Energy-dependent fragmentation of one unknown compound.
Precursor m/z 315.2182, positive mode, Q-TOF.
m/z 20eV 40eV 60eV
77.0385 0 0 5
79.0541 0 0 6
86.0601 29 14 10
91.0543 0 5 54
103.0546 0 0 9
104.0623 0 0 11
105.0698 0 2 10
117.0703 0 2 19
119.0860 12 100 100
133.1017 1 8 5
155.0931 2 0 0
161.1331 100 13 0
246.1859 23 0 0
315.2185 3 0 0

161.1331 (C12H17+) dominates at low energy and 119.0860 (C9H11+) at high energy.
What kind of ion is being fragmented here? [M+H]+
Fragment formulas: 246.1859 C16H24NO+, 161.1331 C12H17+, 119.0860 C9H11+, 117.0703 C9H9+, 105.0698 C8H9+, 104.0623 C8H8+, 91.0543 C7H7+, 86.0601 C4H8NO+
Formula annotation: C18H26N4O
Which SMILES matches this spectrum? CCc1ccc(C(NC(=O)CCCn2cncn2)C(C)C)cc1
